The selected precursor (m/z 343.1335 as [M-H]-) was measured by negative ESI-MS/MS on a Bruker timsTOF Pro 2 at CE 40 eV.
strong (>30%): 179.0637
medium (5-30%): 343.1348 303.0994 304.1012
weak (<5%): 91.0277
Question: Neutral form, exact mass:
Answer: 344.1404
Question: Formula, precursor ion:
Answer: C18H20ClN4O-
Question: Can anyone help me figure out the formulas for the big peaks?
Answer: 303.0994 C15H16ClN4O-, 179.0637 C11H12Cl-
Question: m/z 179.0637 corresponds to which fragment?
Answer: C11H12Cl-
Question: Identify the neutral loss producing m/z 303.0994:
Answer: C3H4
Question: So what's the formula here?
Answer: C18H21ClN4O
Question: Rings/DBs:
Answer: 10
Question: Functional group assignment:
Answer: amide, benzene ring, aryl chloride
Question: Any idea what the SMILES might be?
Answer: O=C(NCc1nncn1C1CC1)C1(c2cccc(Cl)c2)CCCC1
Question: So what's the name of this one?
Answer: 1-(3-chlorophenyl)-N-[(4-cyclopropyl-4H-1,2,4-triazol-3-yl)methyl]cyclopentane-1-carboxamide
